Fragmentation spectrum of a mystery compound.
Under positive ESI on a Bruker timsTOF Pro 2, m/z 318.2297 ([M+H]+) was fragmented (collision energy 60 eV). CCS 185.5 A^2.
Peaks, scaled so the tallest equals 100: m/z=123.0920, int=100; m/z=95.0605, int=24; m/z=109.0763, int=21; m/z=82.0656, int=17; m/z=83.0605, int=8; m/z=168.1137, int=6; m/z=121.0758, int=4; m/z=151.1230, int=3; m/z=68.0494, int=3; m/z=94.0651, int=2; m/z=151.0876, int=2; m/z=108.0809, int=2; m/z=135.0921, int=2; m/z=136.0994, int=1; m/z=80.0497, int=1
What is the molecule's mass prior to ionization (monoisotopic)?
317.2216
Composition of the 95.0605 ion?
C5H7N2+
The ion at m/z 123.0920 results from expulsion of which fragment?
C10H17N3O
Top-ranked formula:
C17H27N5O
What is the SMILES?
Cc1nn(C)c(C)c1CC(=O)NC(c1cnn(C)c1)C(C)(C)C
Identified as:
N-[2,2-dimethyl-1-(1-methyl-1H-pyrazol-4-yl)propyl]-2-(1,3,5-trimethyl-1H-pyrazol-4-yl)acetamide
